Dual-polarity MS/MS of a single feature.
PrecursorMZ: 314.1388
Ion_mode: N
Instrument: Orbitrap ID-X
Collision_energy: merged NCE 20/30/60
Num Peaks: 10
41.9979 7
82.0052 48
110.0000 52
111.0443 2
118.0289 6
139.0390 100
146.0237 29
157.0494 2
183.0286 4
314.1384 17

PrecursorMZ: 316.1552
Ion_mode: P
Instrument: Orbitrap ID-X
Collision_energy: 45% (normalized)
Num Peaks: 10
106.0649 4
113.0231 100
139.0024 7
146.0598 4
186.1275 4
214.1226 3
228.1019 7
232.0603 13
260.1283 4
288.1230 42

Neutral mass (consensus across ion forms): 315.1461 from 314.1388 as [M-H]-, 315.1479 from 316.1552 as [M+H]+
1. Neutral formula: C18H21NO4
2. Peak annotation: from the [M-H]- precursor, 146.0237 C8H4NO2-; 139.0390 C7H7O3-; 110.0000 C5H2O3-; 82.0052 C4H2O2-; 41.9979 CNO-
3. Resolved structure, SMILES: CCCCc1ccc(NC(=O)c2cc(=O)c(OCC)co2)cc1
4. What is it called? N-(4-butylphenyl)-5-ethoxy-4-oxo-4H-pyran-2-carboxamide
